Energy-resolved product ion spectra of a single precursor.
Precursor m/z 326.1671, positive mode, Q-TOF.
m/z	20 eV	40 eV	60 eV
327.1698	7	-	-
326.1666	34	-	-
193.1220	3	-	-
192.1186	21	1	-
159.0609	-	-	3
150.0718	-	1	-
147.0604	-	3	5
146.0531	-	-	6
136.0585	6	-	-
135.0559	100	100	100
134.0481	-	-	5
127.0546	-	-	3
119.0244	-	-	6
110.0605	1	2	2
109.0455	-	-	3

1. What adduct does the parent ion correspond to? [M+H]+
2. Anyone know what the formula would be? C19H20FN3O
3. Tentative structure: Cc1cc(NC(=O)N2CCC(=Cc3cccc(F)c3)CC2)ccn1
4. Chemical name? 4-[(3-fluorophenyl)methylidene]-N-(2-methylpyridin-4-yl)piperidine-1-carboxamide
